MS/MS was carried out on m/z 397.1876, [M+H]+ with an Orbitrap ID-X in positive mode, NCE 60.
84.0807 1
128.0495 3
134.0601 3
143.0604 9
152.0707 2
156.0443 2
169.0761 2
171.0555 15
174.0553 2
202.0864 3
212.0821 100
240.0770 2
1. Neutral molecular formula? C21H24N4O4
2. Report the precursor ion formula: C21H25N4O4+
3. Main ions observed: 212.0821 C12H10N3O+; 171.0555 C10H7N2O+; 143.0604 C9H7N2+; 134.0601 C8H8NO+
4. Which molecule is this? ETHYL 1-{2-[6-(5-METHYL-1,3,4-OXADIAZOL-2-YL)-1H-INDOL-1-YL]ACETYL}PIPERIDINE-3-CARBOXYLATE
5. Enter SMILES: Cc1nnc(-c2ccc3ccn(CC(=O)N4CCCC(C(=O)OCC)C4)c3c2)o1
